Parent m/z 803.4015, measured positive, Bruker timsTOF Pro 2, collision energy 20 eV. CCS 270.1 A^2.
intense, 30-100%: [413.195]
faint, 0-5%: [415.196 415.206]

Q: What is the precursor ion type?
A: [2M+Na]+
Q: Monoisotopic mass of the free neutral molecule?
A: 390.2056
Q: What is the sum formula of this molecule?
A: C23H26N4O2
Q: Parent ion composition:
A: C46H52N8NaO4+
Q: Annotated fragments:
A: 413.195 C23H26N4NaO2+
